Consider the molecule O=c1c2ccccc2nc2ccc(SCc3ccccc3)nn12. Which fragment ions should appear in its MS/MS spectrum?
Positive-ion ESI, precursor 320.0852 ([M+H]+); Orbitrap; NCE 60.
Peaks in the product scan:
Abundant (above 30% of base peak): 44.9790 [CHS+] 91.0536 [C7H7+] 123.0257 [C7H7S+] | Less abundant (5-30%): 83.0849 155.0598 185.0580 198.0659 [C11H8N3O+] 202.0193 203.0271 228.0226 [C11H6N3OS+] 229.0303 [C11H7N3OS+] | Low abundance (below 5%): 79.0536 [C6H7+] 95.0485 141.0691 180.0554 [C11H6N3+] 196.0501 [C11H6N3O+] 200.0274 [C10H6N3S+] 286.0983
